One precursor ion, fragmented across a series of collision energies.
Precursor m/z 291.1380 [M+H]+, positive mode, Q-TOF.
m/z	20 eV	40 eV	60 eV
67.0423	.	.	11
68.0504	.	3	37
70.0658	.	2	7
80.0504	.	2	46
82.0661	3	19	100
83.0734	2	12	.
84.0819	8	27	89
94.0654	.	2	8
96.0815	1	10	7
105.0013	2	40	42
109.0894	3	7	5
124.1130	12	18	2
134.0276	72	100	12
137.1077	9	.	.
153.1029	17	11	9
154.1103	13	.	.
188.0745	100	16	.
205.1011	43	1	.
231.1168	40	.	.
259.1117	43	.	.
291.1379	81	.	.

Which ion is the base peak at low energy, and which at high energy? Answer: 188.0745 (C8H14NO2S+) and 82.0661 (C5H8N+), respectively.
1. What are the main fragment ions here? 259.1117 C11H19N2O3S+; 231.1168 C10H19N2O2S+; 205.1011 C8H17N2O2S+; 188.0745 C8H14NO2S+; 154.1103 C8H14N2O+; 153.1029 C8H13N2O+; 134.0276 C4H8NO2S+; 124.1130 C8H14N+
2. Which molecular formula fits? C12H22N2O4S
3. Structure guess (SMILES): C1CN(S(=O)(=O)C2CC2)CCC1NC(=O)C(C)OC
